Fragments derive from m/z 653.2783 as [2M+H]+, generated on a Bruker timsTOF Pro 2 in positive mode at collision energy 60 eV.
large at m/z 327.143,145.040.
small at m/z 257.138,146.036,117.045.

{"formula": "C15H17F3N4O", "smiles": "CC(N1CCN(C(=O)c2ccc3[nH]cnc3c2)CC1)C(F)(F)F"}
